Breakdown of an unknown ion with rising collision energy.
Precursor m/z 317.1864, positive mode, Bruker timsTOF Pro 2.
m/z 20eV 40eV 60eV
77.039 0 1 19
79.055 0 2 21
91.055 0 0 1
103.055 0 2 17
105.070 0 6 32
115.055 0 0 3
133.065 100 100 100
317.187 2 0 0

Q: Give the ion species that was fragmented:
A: [M+H]+
Q: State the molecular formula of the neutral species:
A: C18H24N2O3
Q: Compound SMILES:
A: O=C(C1CCCO1)N1CCN(Cc2ccc3c(c2)CCO3)CC1
